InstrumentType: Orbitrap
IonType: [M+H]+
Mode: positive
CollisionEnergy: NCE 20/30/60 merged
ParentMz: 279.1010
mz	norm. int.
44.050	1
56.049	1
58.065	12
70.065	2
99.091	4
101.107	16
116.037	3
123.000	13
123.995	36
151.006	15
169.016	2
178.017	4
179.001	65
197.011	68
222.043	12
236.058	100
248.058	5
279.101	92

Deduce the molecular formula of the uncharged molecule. C13H15ClN4O. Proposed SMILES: CN1CCN(C(=O)c2n[nH]c3ccc(Cl)cc23)CC1.
